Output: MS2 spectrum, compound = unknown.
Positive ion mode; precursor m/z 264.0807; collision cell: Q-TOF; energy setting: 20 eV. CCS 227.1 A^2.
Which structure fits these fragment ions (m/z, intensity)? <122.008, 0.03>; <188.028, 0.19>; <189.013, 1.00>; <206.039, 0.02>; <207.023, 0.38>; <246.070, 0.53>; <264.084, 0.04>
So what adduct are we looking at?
[M+H]+
Exact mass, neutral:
263.0728
Give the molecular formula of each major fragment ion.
246.070 C12H12N3OS+; 189.013 C9H5N2OS+; 188.028 C9H6N3S+
Give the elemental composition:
C12H13N3O2S
Count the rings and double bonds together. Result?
8
Can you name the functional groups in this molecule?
amide; alcohol; pyridine; thiazole
What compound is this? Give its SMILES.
c1(-c2ccccn2)nc(C(=O)NC(C)CO)cs1
